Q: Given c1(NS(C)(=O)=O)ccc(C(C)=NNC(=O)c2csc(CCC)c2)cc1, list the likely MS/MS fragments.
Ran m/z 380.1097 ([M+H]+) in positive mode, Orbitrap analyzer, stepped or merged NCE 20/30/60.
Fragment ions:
abundant (above 30% of base peak)	132.0682 [C8H8N2+], 211.0535 [C9H11N2O2S+], 380.1090 [C17H22N3O3S2+]
less abundant (5-30%)	91.0416 [C6H5N+], 153.0368 [C8H9OS+], 109.0522, 254.0592 [C10H12N3O3S+]
